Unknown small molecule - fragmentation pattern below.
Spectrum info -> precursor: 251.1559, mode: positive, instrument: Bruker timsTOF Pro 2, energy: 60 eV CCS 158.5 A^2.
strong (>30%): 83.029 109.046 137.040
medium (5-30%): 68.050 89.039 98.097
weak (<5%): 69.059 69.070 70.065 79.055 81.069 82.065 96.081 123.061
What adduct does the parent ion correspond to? [M+H]+
Give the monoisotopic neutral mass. 250.1481
Formula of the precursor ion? C14H20FN2O+
Hallmark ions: 109.046 = fluorobenzyl
Which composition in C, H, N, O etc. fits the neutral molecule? C14H19FN2O
Unsaturation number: 6
Substructures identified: amide, secondary amine, benzene ring, piperidine, aryl fluoride
SMILES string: Cc1ccc(F)c(C(=O)NC2CNCCC2C)c1
Proposed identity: 2-fluoro-5-methyl-N-(4-methylpiperidin-3-yl)benzamide
